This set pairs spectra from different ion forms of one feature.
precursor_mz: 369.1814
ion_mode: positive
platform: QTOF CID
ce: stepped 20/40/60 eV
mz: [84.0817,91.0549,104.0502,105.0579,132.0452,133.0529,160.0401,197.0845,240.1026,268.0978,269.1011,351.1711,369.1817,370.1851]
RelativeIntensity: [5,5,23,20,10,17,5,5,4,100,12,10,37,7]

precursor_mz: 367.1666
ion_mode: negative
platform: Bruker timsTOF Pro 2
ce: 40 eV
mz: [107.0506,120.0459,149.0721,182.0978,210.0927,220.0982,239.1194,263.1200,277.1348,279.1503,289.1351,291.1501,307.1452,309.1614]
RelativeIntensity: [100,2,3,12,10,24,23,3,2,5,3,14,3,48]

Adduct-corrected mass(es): 368.1741 from 369.1814 as [M+H]+, 368.1739 from 367.1666 as [M-H]-.
formula: C21H24N2O4
fragments: from the [M+H]+ precursor, 351.1711 C21H23N2O3+, 268.0978 C16H14NO3+, 133.0529 C8H7NO+, 105.0579 C7H7N+, 104.0502 C7H6N+
smiles: Cc1cccc(OCC(=O)Nc2cccc(C(=O)N3CCCC(O)C3)c2)c1
